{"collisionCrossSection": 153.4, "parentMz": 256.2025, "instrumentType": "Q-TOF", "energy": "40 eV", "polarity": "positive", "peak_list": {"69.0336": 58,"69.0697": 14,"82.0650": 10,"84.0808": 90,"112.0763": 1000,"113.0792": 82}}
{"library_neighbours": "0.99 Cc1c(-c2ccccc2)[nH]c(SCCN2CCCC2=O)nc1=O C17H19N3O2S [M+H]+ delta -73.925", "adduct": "[M+H]+", "candidate_formulas": "C13H25N3O2 (+2.1 ppm)", "formula": "C13H25N3O2", "rdbe": "3", "smiles": "CN(C)CC1CN(CCN2CCCC2=O)CCO1"}
